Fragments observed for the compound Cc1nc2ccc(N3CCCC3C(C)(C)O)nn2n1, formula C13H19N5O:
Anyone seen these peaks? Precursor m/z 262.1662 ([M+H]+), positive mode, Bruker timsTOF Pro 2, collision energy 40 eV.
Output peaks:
BIG PEAKS: m/z 134.0592 134.0844 135.0671 [C6H7N4+] 262.1671 [C13H20N5O+]
MID-SIZE PEAKS: m/z 70.0652 [C4H8N+] 106.0530 133.0764 146.0719 147.0797 150.0779 [C6H8N5+] 160.0871 174.0781 [C8H8N5+] 175.0896 202.1100 [C10H12N5+] 203.1163
CCS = 160.2
